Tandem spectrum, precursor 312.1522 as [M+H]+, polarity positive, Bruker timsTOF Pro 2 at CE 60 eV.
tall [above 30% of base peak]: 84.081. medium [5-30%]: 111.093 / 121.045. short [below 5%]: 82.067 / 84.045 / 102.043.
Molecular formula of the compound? C15H19F2N3O2
Structure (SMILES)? CC1CCNC(=O)C1NC(=O)NCCc1cc(F)ccc1F
